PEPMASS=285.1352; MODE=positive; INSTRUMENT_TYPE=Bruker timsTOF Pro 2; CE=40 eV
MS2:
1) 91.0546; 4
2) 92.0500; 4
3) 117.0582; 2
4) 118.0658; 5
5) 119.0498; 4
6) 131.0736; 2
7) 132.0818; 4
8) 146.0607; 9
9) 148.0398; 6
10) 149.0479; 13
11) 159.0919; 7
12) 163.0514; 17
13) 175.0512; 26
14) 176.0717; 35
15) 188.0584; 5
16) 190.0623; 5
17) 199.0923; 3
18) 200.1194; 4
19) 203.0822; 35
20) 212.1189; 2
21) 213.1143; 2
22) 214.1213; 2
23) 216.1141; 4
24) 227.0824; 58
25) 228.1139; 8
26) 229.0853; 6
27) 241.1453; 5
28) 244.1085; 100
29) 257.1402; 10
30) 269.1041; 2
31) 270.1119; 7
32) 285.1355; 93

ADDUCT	[M+H]+
NEUTRAL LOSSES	CH3 (a methyl radical) to 270.1119; CO (carbon monoxide) to 257.1402
FORMULA	C15H16N4O2
SMILES	Cc1nc(C)c(C)c(Nc2ccc3c(c2)oc(=O)n3C)n1
